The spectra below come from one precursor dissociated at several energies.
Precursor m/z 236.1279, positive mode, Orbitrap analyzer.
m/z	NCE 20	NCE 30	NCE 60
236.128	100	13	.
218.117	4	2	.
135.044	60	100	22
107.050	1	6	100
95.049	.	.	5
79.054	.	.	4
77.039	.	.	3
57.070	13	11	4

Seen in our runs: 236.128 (C13H18NO3+) tops the low-energy scan, 107.050 (C7H7O+) tops the high-energy scan.
How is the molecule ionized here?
[M+H]+
What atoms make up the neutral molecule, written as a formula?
C13H17NO3
Proper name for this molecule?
4-[(2,2-DIMETHYLPROPANAMIDO)METHYL]BENZOIC ACID
Structure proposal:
CC(C)(C)C(=O)NCc1ccc(C(=O)O)cc1
